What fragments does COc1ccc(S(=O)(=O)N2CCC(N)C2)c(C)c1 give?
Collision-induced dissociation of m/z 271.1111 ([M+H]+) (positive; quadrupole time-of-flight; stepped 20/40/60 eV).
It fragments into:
++ (5-30%): 77.0394, 78.0467, 137.0604 | +++ (above 30% of base peak): 91.0548, 121.0653, 149.0383, 185.0274, 271.1118
CCS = 162.9
